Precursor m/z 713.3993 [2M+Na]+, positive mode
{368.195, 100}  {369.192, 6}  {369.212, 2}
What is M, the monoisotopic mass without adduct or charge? 345.2052. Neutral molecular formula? C19H27N3O3. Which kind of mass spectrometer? Bruker timsTOF Pro 2. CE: 60 eV. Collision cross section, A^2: 276.1.
